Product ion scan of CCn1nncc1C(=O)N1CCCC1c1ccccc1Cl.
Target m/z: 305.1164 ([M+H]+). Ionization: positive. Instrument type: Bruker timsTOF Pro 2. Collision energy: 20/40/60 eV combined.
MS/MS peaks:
mz,intensity,formula
115.0548,9,C9H7+
117.0588,6,C8H7N+
125.0158,30,C7H6Cl+
127.0548,8,C10H7+
128.0624,15,C10H8+
129.0702,21,C10H9+
130.0771,25,C10H10+
152.0268,11,C8H7ClN+
165.0468,13,C10H10Cl+
180.0216,12,C9H7ClNO+
180.0580,15,C10H11ClN+
305.1171,100,C15H18ClN4O+
Ion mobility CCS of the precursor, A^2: 165.4
